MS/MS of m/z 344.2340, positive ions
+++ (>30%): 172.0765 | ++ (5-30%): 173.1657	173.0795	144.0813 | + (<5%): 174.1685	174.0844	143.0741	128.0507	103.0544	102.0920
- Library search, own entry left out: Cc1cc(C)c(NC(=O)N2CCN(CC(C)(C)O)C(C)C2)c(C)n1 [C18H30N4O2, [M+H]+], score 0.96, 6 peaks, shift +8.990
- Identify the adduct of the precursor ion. [M+H]+
- Neutral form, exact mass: 343.2260
- Which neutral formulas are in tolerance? C15H32F3N3S (-0.5 ppm), C11H31FN7O2P (+1.9 ppm), C20H29N3O2 (+2.2 ppm), C17H30F5N (-9.1 ppm), C25H29N (-9.5 ppm); 21 CHNOPSFCl formulas within 10 ppm
- Which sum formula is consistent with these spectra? C20H29N3O2
- Note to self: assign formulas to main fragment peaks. 173.1657 C9H21N2O+, 172.0765 C11H10NO+, 144.0813 C10H10N+
- Rings/DBs: 8
- Which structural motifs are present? phenol; methoxy; tertiary amine; benzene ring; pyridine; piperazine
- Proposed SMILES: c1cc(C)nc2c(O)ccc(CN3CCN(CCOC)C(CC)C3)c12
- Instrument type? Bruker timsTOF Pro 2
- Energy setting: stepped 20/40/60 eV
- CCS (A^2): 188.8
